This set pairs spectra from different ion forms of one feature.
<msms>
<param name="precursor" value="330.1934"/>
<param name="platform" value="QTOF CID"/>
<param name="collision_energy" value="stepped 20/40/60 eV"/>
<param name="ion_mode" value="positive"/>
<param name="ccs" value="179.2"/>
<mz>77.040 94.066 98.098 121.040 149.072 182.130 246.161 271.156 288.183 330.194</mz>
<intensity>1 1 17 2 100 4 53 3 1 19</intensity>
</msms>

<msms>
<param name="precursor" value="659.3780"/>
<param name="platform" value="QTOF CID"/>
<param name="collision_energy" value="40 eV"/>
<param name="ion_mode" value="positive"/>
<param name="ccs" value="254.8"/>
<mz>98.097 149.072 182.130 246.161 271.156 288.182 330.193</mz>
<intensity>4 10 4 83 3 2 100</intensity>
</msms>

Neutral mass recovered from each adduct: 329.1861 from 330.1934 as [M+H]+; 329.1854 from 659.3780 as [2M+H]+.
Formula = C17H23N5O2
Fragments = from the [2M+H]+ precursor, 330.193 C17H24N5O2+; 246.161 C14H20N3O+; 182.130 C9H16N3O+; 149.072 C8H9N2O+; 98.097 C6H12N+
Smiles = C1CCCCN(C(=O)c2[nH]nc3c2CCCC3)C1c1noc(C)n1
Name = 3-[2-(5-methyl-1,2,4-oxadiazol-3-yl)azepane-1-carbonyl]-4,5,6,7-tetrahydro-2H-indazole
